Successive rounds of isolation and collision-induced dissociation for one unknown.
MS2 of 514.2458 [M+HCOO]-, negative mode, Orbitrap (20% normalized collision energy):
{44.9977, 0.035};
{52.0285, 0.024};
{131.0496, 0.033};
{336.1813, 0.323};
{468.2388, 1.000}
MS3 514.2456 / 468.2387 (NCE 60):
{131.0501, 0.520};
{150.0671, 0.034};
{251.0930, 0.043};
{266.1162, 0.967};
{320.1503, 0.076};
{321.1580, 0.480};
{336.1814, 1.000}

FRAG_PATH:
C29H32N5O4-, minus CH2O2 gives C28H30N5O2-
- Elemental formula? C28H31N5O2
- What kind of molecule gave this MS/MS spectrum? Organoheterocyclic compounds / Pyrrolopyrimidines
- Canonical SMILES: CC1(C)C(=O)N(C2CCc3c(O)cccc32)c2nc(Nc3cccc(CN4CCCC4)c3)ncc21
